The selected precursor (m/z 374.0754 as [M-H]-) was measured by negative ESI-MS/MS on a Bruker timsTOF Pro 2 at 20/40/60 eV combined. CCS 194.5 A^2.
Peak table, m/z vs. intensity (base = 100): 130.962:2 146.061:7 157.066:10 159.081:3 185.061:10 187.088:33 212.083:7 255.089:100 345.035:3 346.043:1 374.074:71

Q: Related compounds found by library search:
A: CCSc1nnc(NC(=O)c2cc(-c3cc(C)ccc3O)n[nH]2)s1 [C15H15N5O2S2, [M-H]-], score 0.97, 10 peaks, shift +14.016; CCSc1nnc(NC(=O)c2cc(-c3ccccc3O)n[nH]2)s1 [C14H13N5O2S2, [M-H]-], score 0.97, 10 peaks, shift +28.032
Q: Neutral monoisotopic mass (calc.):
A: 375.0824
Q: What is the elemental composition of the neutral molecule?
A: C16H17N5O2S2
Q: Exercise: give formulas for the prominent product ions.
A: 212.083 C12H10N3O-, 187.088 C11H11N2O-
Q: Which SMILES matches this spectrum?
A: CCSc1nnc(NC(=O)c2cc(-c3ccc(C)c(C)c3O)n[nH]2)s1
